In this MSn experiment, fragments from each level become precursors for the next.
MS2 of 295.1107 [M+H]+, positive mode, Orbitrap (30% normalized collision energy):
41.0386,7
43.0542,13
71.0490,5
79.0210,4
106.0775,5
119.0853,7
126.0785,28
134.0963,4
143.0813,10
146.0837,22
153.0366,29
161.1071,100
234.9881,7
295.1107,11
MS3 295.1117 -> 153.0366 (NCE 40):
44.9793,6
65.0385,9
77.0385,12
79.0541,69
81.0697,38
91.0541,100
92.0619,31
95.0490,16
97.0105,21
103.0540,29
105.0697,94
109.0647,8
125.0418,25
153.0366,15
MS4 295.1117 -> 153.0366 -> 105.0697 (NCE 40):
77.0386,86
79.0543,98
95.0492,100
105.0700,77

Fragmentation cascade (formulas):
C14H19N2O3S+ -(C6H10N2O2)-> C8H9OS+ -(OS)-> C8H9+
Formula	C14H18N2O3S
Smiles	Cc1ccc(S(=O)(=O)Cc2noc(C(C)C)n2)cc1C
